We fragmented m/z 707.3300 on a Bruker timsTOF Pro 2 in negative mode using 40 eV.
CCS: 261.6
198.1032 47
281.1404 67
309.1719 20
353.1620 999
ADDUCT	[2M-H]-
FORMULA	C19H22N4O3
FRAGMENTS	353.1620 C19H21N4O3-, 281.1404 C16H17N4O-, 198.1032 C12H12N3-
SMILES	c1(C2CC2)cc(NC(=O)CN2CCCC2C(=O)O)n(-c2ccccc2)n1
NAME	1-{[(3-cyclopropyl-1-phenyl-1H-pyrazol-5-yl)carbamoyl]methyl}pyrrolidine-2-carboxylic acid
